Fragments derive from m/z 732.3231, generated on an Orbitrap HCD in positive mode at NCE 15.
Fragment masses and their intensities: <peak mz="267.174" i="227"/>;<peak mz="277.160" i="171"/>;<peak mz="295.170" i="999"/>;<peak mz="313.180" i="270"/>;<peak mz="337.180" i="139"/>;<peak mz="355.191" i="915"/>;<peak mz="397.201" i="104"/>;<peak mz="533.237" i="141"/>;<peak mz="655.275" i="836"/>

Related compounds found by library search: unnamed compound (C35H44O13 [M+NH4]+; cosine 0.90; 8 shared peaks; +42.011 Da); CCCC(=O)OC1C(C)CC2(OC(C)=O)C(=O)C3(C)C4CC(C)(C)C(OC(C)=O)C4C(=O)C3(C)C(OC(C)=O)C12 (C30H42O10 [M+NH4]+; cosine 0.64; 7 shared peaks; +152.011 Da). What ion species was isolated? [M+NH4]+. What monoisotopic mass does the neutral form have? 714.2888. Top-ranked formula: C37H46O14. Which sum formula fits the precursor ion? C37H50NO14+. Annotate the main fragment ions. 655.275 C35H43O12+, 533.237 C28H37O10+, 397.201 C24H29O5+. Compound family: Hexacarboxylic acids and derivatives. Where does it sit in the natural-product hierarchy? Terpenoids / Diterpenoids. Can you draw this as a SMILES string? CC(=O)OCC(=O)OC1C2C(OC(=O)c3ccccc3)C(C)CC2(O)C(OC(C)=O)C2(C)C3CC(C)(C)C(=O)C3CC1(OC(C)=O)C2OC(C)=O.
